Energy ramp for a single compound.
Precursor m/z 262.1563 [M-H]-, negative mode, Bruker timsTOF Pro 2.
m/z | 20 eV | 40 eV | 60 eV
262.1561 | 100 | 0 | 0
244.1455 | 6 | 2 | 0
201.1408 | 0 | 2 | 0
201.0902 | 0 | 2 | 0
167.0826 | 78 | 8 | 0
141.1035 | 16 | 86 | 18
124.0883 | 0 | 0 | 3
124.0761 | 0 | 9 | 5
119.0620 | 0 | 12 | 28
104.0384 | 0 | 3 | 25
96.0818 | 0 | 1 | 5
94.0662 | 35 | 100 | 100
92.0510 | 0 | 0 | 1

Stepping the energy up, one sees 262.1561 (C14H20N3O2-) lose its lead to 94.0662 (C6H8N-).
1. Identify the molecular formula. C14H21N3O2
2. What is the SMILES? CCc1[nH]ccc1C(=O)NC1(C(N)=O)CCCCC1
3. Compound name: N-(1-carbamoylcyclohexyl)-2-ethyl-1H-pyrrole-3-carboxamide
